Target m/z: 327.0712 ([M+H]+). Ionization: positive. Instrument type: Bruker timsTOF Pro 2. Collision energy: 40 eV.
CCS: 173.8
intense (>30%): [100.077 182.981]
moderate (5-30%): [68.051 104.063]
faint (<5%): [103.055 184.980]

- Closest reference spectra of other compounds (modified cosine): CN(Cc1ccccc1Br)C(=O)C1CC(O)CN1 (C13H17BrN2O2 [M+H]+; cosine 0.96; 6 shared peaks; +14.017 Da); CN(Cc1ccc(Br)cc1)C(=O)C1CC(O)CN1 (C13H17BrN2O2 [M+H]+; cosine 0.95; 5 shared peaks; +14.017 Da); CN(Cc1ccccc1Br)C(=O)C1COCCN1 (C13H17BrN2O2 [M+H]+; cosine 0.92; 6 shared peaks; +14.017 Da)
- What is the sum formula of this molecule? C14H19BrN2O2
- Composition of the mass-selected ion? C14H20BrN2O2+
- Formula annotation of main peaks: 182.981 C8H8Br+, 100.077 C5H10NO+, 68.051 C4H6N+
- Identify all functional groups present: amide; methoxy; secondary amine; benzene ring; pyrrolidine; aryl bromide
- Structural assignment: COC1CNC(C(=O)NCc2ccc(Br)cc2C)C1
